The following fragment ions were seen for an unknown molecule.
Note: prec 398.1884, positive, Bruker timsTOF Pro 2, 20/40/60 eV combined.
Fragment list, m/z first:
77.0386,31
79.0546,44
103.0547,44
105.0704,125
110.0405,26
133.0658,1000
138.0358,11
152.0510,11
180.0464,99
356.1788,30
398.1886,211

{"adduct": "[M+H]+", "neutral_mass": "397.1802", "precursor_ion": "C22H25FN3O3+", "fragments": "180.0464 C9H7FNO2+, 105.0704 C8H9+, 103.0547 C8H7+, 79.0546 C6H7+, 77.0386 C6H5+", "diagnostic_ions": "77.0386 = phenyl", "formula": "C22H24FN3O3", "rdbe": "12", "groups": "amide, benzene ring, piperazine, aryl fluoride", "smiles": "CCc1ccc(C(=O)N2CCN(C(=O)c3cc(NC(C)=O)ccc3F)CC2)cc1"}
